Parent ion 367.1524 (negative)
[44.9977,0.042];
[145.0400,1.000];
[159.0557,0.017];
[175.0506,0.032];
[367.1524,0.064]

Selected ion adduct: [M-H]-. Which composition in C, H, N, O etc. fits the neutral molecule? C18H20N6O3. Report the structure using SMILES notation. O=C(C(O)C(O)c1nc2ccccc2[nH]1)N1CCN(c2ncccn2)CC1. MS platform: Orbitrap ID-X. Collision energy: NCE 20.
